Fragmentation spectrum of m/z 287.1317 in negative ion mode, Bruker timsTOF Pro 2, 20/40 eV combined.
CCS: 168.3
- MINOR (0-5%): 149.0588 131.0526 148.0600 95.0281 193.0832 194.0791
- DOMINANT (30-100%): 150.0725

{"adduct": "[M-H]-", "formula": "C15H17FN4O", "smiles": "Cc1n[nH]cc1CNC(=O)NC1CC1c1cccc(F)c1", "name": "3-[(1R,2S)-2-(3-fluorophenyl)cyclopropyl]-1-[(3-methyl-1H-pyrazol-4-yl)methyl]urea"}
